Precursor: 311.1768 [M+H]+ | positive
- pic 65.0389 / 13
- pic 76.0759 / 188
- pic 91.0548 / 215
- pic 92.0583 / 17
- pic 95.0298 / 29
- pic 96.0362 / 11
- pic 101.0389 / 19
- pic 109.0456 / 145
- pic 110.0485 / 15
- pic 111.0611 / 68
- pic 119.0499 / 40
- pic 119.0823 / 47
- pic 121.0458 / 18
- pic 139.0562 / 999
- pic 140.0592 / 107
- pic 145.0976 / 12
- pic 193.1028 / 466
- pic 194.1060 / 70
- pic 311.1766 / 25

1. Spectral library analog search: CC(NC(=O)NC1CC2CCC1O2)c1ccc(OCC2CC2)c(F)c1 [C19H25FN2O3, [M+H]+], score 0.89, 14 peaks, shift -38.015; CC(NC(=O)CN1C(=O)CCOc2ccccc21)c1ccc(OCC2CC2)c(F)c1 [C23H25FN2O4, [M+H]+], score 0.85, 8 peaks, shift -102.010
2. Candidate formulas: C16H23FN2O3 (+0.8 ppm), C13H24F2N2O4 (-2.9 ppm), C10H24FN6O2P (+4.1 ppm), C9H20F2N8O2 (+5.8 ppm), C16H26ClF3 (+6.5 ppm); 25 CHNOPSFCl formulas within 10 ppm
3. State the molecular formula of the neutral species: C16H23FN2O3
4. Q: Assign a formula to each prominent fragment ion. 193.1028 C12H14FO+; 139.0562 C8H8FO+; 91.0548 C7H7+
5. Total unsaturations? 6
6. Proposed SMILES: CC(CO)NC(=O)NC(C)c1ccc(OCC2CC2)c(F)c1
7. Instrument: Bruker timsTOF Pro 2
8. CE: stepped 20/40/60 eV
9. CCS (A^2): 177.0
